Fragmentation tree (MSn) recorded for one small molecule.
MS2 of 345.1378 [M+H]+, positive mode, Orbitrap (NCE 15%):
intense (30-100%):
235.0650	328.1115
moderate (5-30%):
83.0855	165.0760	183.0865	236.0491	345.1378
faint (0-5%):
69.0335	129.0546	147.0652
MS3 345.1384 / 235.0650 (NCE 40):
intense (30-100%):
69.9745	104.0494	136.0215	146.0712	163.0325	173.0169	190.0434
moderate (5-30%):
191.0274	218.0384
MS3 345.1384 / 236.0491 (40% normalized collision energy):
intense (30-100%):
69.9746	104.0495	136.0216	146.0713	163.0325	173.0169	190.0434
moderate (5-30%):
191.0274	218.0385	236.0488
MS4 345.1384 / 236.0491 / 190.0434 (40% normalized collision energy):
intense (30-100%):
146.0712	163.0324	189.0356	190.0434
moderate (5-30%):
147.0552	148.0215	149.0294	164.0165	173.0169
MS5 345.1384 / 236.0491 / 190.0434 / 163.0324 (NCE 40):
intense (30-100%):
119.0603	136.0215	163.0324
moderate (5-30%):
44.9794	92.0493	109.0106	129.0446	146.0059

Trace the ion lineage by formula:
C17H21N4O2S+, minus C7H10O gives C10H11N4OS+
C17H21N4O2S+, minus C7H11N gives C10H10N3O2S+, minus CH2O2 gives C9H8N3S+, minus CHN gives C8H7N2S+
Best-fit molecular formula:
C17H20N4O2S
Structure, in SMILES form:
NC(=O)c1nc(Nc2ccccc2)sc1NC(=O)C1CCCCC1
